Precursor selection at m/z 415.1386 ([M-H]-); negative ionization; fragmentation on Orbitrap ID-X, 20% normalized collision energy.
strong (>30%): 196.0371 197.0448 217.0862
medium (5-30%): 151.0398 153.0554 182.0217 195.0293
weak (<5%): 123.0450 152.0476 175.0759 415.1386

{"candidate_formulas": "C15H27ClF2N4O3S (-0.4 ppm), C22H24O8 (-3.0 ppm), C14H25FN2O11 (+3.9 ppm); 88 CHNOPSFCl formulas within 5 ppm", "formula": "C22H24O8", "fragments": "217.0862 C13H13O3-, 197.0448 C9H9O5-, 196.0371 C9H8O5-", "rdbe": "11", "class": "Azaphilones", "smiles": "CC=CC1=CC2=C(CO1)C(=O)C(C)(O)C(OC(=O)c1c(O)cc(OC)c(O)c1C)C2"}
